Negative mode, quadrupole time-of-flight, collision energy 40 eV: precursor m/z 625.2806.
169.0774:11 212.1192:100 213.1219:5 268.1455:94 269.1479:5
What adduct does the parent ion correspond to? [2M-H]-
Molecule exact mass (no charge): 313.1426
Which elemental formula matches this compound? C17H19N3O3
What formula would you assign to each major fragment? 268.1455 C16H18N3O-; 212.1192 C13H14N3-; 169.0774 C11H9N2-
Groups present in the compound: carboxylic acid; amide; benzene ring; pyridine; piperazine
Annotated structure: CC(C(=O)O)C(=O)N1CCN(c2cncc3ccccc23)CC1
